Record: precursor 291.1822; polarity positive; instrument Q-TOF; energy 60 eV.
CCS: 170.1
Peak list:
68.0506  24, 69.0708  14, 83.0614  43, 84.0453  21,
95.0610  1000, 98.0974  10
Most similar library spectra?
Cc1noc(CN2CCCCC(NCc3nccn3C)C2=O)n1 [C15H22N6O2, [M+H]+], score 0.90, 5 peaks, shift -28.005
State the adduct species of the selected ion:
[M+H]+
Which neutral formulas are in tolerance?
C8H22N10S (-0.1 ppm), C15H22N4O2 (+2.2 ppm), C14H27ClN2O2 (-4.1 ppm), C10H22F4N4O (+6.7 ppm); 11 CHNOPSFCl formulas within 10 ppm
What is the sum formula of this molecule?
C15H22N4O2
Main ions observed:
95.0610 C5H7N2+, 83.0614 C4H7N2+
Structure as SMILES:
Cn1nccc1CNC(=O)C1CC(=O)N(C2CCCC2)C1
